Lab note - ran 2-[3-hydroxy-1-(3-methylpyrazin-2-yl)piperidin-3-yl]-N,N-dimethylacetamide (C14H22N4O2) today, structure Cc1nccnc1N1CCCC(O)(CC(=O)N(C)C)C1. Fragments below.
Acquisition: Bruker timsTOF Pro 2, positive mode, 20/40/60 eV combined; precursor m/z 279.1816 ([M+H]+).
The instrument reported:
<pre>
* 72.0445 | 11 <C3H6NO+>
* 93.0449 | 19 <C5H5N2+>
* 122.0718 | 21 <C6H8N3+>
* 140.1076 | 11 <C8H14NO+>
* 146.0745 | 4
* 152.1078 | 6 <C9H14NO+>
* 160.0878 | 5 <C9H10N3+>
* 188.1190 | 100 <C11H14N3+>
* 192.1137 | 4 <C10H14N3O+>
* 216.1141 | 7 <C12H14N3O+>
* 261.1715 | 77 <C14H21N4O+>
* 279.1819 | 22 <C14H23N4O2+>
</pre>
Ion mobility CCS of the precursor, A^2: 160.8
